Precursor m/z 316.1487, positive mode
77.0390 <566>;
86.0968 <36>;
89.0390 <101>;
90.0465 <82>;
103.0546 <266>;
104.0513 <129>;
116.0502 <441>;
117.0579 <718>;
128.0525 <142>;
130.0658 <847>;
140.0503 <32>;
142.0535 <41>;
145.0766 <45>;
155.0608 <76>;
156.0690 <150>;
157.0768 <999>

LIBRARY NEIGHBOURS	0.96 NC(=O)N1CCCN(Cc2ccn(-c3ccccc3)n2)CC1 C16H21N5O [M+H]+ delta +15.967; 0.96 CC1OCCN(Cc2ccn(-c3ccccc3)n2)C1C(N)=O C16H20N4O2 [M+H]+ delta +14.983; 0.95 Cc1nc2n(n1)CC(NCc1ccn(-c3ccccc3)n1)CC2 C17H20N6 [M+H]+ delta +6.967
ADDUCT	[M+H]+
NEUTRAL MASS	315.1405
FORMULA	C17H21N3OS
DIAGNOSTIC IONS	77.0390 = phenyl
RDBE	9
GROUPS	amide; thioether; benzene ring; piperidine; pyrazole
SMILES	O=C(CSCc1ccn(-c2ccccc2)n1)N1CCCCC1
NAME	2-{[(1-phenyl-1H-pyrazol-3-yl)methyl]sulfanyl}-1-(piperidin-1-yl)ethan-1-one
INSTRUMENT	Bruker timsTOF Pro 2
COLLISION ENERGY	60 eV
CCS	173.8
